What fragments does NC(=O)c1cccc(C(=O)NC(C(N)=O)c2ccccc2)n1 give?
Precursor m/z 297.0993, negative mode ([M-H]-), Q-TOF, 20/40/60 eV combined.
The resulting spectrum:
abundant, over 30%: m/z 211.088,254.094
less abundant, 5 to 30%: m/z 78.035,121.041
Collision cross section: 172.9
